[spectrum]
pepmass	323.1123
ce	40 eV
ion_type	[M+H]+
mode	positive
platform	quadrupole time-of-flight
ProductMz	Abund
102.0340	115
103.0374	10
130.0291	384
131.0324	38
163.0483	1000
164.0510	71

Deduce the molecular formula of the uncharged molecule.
C15H13F3N4O
Structure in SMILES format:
CN(Cc1nccn1CC(F)(F)F)C(=O)c1cccc(C#N)c1
